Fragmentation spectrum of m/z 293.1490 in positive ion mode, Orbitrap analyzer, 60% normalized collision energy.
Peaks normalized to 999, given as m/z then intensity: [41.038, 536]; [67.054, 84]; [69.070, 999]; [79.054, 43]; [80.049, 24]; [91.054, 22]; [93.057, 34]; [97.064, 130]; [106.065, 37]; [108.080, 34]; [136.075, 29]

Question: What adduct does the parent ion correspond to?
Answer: [M+H]+
Question: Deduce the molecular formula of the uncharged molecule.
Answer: C15H20N2O4
Question: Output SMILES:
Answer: c1c(C2CCN(C(=O)C3(CC)CC3)CC2)noc1C(=O)O
